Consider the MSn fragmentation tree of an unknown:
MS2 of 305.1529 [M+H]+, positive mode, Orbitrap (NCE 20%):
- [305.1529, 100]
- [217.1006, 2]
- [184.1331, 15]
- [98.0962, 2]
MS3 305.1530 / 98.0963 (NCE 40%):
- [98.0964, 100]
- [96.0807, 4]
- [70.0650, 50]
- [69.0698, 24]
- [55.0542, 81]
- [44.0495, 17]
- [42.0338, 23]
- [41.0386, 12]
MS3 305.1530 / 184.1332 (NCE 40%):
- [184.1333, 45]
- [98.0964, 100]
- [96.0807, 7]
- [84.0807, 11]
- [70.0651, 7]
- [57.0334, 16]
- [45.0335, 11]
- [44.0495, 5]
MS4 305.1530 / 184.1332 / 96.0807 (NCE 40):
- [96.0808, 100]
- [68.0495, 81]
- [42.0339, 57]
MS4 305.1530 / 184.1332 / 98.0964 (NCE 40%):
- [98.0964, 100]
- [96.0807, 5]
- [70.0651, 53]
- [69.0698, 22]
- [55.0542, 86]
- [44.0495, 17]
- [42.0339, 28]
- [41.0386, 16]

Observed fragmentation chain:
C13H25N2O4S+, minus C7H13NO4S gives C6H12N+
C13H25N2O4S+, minus C3H7NO2S gives C10H18NO2+, minus C4H8O2 gives C6H10N+
C13H25N2O4S+, minus C3H7NO2S gives C10H18NO2+, minus C4H6O2 gives C6H12N+
Write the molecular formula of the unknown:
C13H24N2O4S
Which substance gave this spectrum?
N-{1-[(1,4-dioxan-2-yl)methyl]piperidin-3-yl}cyclopropanesulfonamide
What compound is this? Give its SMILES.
O=S(=O)(NC1CCCN(CC2COCCO2)C1)C1CC1
